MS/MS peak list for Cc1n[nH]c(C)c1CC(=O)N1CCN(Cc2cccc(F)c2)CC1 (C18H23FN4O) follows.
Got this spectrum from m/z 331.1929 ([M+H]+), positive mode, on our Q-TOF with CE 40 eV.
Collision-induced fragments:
DOMINANT, over 30%: m/z 109.077 [C6H9N2+] 109.045 [C7H6F+] 195.130 [C11H16FN2+]
INTERMEDIATE, 5 to 30%: m/z 137.072 [C7H9N2O+] 85.077 [C4H9N2+] 217.115 [C13H14FN2+]
MINOR, up to 5%: m/z 152.088 [C9H11FN+] 194.129 [C10H16N3O+]
CCS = 192.3
